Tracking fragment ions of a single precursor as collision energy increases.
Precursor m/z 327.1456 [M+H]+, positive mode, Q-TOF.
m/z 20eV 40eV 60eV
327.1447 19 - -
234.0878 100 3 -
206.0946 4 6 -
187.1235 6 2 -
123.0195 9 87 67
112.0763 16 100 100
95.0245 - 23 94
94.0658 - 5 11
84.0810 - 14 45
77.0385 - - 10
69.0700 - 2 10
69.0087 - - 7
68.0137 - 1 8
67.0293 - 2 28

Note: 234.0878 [C11H12N3O3+] is the top peak at low CE, replaced by 112.0763 [C6H10NO+] once the energy is high.
Fragment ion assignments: 234.0878 C11H12N3O3+, 123.0195 C5H3N2O2+, 112.0763 C6H10NO+, 95.0245 C4H3N2O+, 94.0658 C6H8N+, 84.0810 C5H10N+, 69.0700 C5H9+, 67.0293 C3H3N2+. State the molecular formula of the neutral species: C17H18N4O3. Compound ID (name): 1-(6-oxo-1,6-dihydropyridazine-3-carbonyl)-N-phenylpiperidine-3-carboxamide. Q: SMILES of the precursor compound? O=C(Nc1ccccc1)C1CCCN(C(=O)c2ccc(=O)[nH]n2)C1.
